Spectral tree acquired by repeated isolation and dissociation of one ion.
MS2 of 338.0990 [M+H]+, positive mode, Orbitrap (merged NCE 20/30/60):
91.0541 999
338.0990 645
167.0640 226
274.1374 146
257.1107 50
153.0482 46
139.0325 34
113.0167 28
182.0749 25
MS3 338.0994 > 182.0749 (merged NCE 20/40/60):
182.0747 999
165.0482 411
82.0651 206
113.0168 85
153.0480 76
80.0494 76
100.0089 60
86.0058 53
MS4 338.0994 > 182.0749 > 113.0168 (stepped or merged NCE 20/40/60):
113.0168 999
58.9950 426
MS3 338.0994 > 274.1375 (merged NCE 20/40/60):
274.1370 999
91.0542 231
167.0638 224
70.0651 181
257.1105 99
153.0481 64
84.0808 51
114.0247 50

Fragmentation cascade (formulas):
C15H20N3O2S2+ -(C7H8O2S)-> C8H12N3S+ -(C4H7N)-> C4H5N2S+
- Write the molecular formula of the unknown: C15H19N3O2S2
- Deduced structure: O=S(=O)(Cc1ccccc1)NCC1CCCN1c1nccs1
